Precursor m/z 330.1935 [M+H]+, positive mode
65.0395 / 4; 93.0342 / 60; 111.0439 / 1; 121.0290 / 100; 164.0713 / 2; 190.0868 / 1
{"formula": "C17H23N5O2", "precursor_ion": "C17H24N5O2+", "fragments": "121.0290 C7H5O2+, 93.0342 C6H5O+, 65.0395 C5H5+", "rdbe": "9", "smiles": "CCn1c(C)nnc1CN1CCN(C(=O)c2cccc(O)c2)CC1", "instrument": "Bruker timsTOF Pro 2", "collision_energy": "60 eV"}
